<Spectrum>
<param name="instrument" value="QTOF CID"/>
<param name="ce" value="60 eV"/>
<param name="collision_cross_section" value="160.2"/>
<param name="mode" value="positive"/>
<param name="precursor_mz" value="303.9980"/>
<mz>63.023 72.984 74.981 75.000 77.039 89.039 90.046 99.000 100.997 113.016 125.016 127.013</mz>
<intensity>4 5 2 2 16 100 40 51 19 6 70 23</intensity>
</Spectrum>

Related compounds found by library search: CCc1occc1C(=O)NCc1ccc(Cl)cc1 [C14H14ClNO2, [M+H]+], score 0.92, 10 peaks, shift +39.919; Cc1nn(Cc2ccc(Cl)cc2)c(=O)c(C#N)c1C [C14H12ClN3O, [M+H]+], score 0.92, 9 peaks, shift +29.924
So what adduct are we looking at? [M+H]+
From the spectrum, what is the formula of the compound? C10H10ClN3O2S2
Which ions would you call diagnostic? 125.016 = chlorobenzyl; 77.039 = phenyl
Annotation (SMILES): c1cc(C)cc(Cl)c1S(=O)(=O)Nc1nnc(C)s1
